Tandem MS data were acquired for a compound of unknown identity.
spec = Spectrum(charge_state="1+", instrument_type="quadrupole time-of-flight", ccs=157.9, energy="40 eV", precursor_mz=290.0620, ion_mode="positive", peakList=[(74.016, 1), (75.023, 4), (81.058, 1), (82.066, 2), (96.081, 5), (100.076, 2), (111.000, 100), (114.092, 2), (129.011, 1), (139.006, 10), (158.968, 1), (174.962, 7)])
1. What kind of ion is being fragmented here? [M+H]+
2. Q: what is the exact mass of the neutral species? 289.0539
3. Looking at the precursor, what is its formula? C12H17ClNO3S+
4. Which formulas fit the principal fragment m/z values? 174.962 C6H4ClO2S+, 111.000 C6H4Cl+, 96.081 C6H10N+, 75.023 C6H3+
5. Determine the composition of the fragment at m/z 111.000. C6H4Cl+
6. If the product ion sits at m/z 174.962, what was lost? C6H13NO
7. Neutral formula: C12H16ClNO3S
8. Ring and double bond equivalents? 5
9. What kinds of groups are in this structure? alcohol; sulfonamide; benzene ring; pyrrolidine; aryl chloride
10. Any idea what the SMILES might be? CC1CN(S(=O)(=O)c2ccc(Cl)cc2)CC1CO
